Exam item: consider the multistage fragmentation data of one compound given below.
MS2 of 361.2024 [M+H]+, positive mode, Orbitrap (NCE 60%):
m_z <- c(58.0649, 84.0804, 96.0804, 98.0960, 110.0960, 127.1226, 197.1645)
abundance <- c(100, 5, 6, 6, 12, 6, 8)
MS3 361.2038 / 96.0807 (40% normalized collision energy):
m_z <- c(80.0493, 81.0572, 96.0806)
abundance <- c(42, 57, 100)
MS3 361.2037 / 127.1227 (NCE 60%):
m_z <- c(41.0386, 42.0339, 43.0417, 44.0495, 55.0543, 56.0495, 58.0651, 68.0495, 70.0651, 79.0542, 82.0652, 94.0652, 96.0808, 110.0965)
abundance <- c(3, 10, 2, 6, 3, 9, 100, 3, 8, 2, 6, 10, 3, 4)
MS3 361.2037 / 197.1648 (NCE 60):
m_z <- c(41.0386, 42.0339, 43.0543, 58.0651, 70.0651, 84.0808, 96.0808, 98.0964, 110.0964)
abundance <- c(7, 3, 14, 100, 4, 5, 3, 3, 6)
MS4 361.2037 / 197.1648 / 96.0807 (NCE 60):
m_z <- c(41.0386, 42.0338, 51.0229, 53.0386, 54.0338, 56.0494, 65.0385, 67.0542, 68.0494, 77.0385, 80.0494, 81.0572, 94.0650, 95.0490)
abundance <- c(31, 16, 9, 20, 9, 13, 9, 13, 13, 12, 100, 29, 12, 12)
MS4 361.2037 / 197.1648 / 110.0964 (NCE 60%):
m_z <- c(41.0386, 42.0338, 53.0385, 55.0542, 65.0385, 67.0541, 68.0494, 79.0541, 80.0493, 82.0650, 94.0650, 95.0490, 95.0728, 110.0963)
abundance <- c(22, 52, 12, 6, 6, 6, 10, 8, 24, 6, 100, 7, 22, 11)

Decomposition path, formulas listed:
C19H26FN4O2+, minus C13H16FN3O2 gives C6H10N+
C19H26FN4O2+, minus C12H11FN2O2 gives C7H15N2+
C19H26FN4O2+, minus C8H5FN2O gives C11H21N2O+, minus C5H11NO gives C6H10N+
C19H26FN4O2+, minus C8H5FN2O gives C11H21N2O+, minus C4H9NO gives C7H12N+
Molecular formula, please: C19H25FN4O2. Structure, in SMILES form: C(C)(C)C(=O)NCC1CCCN(Cc2nc(-c3ccc(F)cc3)no2)C1.
